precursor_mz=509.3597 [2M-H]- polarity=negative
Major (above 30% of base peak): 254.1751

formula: C14H25NO3
fragments: 254.1751 C14H24NO3-
instrument: Bruker timsTOF Pro 2
collision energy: 20 eV
ccs: 226.8
